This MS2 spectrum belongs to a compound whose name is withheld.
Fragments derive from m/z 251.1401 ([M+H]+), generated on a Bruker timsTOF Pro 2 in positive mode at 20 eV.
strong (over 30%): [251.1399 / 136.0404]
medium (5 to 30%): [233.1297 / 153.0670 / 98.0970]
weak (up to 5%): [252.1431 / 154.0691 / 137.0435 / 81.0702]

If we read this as [M+H]+, the neutral should be 251.1401 - 1.0073 = 250.1328 Da.
Within 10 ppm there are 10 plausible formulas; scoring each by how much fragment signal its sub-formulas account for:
C11H23O4P -2.3 ppm, 17%
C13H18N2O3 +4.3 ppm, 93%
C8H19ClN6O +7.7 ppm, 93%
Tie-break: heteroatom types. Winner C13H18N2O3 (+4.3 ppm, RDBE 6); runner-up C8H19ClN6O needs more element kinds.
Peak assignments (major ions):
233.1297 C13H17N2O2+, loss of water (H2O)
153.0670 C7H9N2O2+, loss of C6H10O
136.0404 C7H6NO2+, loss of C6H13NO
98.0970 C6H12N+, loss of C7H7NO3
Bond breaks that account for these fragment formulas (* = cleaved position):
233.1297 *CC1CCC(NC(=O)c2cccnc2OC)C1
153.0670 *NC(=O)c1cccnc1OC
136.0404 *C(=O)c1cccnc1OC
98.0970 *CC1CCC(N*)C1
The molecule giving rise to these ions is COc1ncccc1C(=O)NC1CCC(CO)C1 (C13H18N2O3).
